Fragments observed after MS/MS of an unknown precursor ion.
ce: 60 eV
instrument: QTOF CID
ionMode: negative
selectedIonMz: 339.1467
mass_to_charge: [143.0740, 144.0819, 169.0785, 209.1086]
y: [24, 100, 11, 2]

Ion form [M-H]-; neutral M computed as 339.1467 + 1.0073 = 340.1540.
Formula: C18H20N4O3, +1.3 ppm, RDBE 11 (one of 51 candidates at 10 ppm).
MS2 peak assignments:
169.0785 C11H9N2-, loss of C7H10N2O3
144.0819 C10H10N-, loss of C8H9N3O3
143.0740 C10H9N-, loss of C8H10N3O3
Hence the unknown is Cc1cc(C)c2cc(C(=O)N3CCOC(c4nnc(C)o4)C3)[nH]c2c1, corresponding to C18H20N4O3.
